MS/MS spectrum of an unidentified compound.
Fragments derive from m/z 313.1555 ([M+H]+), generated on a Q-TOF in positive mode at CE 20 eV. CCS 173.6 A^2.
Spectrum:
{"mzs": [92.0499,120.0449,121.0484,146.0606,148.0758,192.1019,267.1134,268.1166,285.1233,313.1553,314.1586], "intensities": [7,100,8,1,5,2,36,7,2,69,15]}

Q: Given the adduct [M+H]+, what is the neutral mass? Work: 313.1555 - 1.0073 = 312.1482 Da.
The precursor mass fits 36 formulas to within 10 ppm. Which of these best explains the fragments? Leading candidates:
C11H20N8OS +0.5 ppm, 83%
C18H20N2O3 +2.7 ppm, 83%
C13H21ClN6O +5.4 ppm, 83%
Result: C18H20N2O3 (+2.7 ppm, RDBE 10). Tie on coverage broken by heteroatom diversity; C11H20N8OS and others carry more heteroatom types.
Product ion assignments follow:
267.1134 C16H15N2O2+, loss of ethanol (C2H6O)
148.0758 C9H10NO+, loss of C9H11NO2
120.0449 C7H6NO+, loss of C11H15NO2
92.0499 C6H6N+, loss of C12H15NO3
Annotated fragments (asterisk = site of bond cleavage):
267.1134 *C(=O)c1ccccc1N(CC)C(=O)c1cncc(C)c1
120.0449 *C(=O)c1cncc(C)c1
92.0499 *c1cncc(C)c1
Thus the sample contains ethyl 2-(N-ethyl-5-methylpyridine-3-amido)benzoate (C18H20N2O3), drawn as CCOC(=O)c1ccccc1N(CC)C(=O)c1cncc(C)c1.
